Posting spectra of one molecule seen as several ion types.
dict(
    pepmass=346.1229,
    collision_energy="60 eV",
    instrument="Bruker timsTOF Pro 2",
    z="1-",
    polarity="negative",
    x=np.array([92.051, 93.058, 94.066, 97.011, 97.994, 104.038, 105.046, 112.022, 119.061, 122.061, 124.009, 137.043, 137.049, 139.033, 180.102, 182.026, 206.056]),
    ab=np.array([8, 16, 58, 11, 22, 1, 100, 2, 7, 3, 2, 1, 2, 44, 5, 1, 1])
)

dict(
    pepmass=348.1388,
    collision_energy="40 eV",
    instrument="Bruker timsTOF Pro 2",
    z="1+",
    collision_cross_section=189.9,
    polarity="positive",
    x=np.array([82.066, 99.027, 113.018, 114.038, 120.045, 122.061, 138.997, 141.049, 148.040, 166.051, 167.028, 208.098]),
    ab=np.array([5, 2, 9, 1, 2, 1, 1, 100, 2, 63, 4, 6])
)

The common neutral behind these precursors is 347.1302 from 346.1229 as [M-H]-; 347.1315 from 348.1388 as [M+H]+.
Q: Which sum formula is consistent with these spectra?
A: C17H21N3O3S
Q: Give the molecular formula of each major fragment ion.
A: from the [M+H]+ precursor, 208.098 C11H14NO3+, 167.028 C7H7N2OS+, 166.051 C8H8NO3+, 141.049 C6H9N2S+, 113.018 C4H5N2S+
Q: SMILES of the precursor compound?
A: Cc1[nH]c(C(=O)Nc2nc(C3CC3)cs2)c(C)c1C(=O)OC(C)C
